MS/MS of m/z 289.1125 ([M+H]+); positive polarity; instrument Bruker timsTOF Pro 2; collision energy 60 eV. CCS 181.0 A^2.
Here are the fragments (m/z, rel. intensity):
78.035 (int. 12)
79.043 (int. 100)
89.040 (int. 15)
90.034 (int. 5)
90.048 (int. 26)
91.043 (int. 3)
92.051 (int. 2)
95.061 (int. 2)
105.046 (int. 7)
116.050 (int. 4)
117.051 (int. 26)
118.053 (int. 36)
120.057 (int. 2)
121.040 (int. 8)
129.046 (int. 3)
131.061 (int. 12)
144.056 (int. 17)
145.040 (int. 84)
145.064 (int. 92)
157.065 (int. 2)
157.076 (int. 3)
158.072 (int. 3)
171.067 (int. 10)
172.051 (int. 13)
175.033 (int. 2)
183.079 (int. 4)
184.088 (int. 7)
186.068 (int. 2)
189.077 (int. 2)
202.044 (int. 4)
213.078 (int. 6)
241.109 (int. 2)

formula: C14H16N4OS
smiles: CSC1(CNC(=O)c2cnn(-c3cccnc3)c2)CC1
